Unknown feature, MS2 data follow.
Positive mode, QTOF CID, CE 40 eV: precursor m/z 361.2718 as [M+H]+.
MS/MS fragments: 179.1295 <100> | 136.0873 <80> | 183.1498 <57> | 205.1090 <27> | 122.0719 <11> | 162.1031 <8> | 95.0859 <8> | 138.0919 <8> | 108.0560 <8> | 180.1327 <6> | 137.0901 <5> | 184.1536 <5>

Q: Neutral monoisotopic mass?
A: 360.2638
Q: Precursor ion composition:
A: C19H33N6O+
Q: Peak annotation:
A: 205.1090 C10H13N4O+, 183.1498 C10H19N2O+, 179.1295 C9H15N4+, 136.0873 C7H10N3+, 122.0719 C6H8N3+
Q: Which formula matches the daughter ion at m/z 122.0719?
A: C6H8N3+
Q: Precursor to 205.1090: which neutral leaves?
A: C9H20N2
Q: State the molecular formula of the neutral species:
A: C19H32N6O
Q: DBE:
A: 7
Q: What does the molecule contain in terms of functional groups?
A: tertiary amine, aniline nitrogen, urea
Q: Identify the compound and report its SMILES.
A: c1ccnnc1N1CCCN(C(=O)NC2CCC(CN(C)C)CC2)CC1
